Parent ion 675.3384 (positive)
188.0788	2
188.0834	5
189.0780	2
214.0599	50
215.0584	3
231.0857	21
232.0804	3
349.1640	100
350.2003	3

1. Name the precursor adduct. [2M+Na]+
2. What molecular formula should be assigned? C18H22N4O2
3. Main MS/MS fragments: 349.1640 C18H22N4NaO2+; 231.0857 C9H12N4NaO2+; 214.0599 C9H9N3NaO2+; 188.0834 C10H10N3O+
4. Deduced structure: CN(C)C(=O)c1cc(NC(=O)NC(C)(C)c2ccccc2)ccn1
5. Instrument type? Bruker timsTOF Pro 2
6. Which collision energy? 60 eV
7. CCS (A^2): 243.9
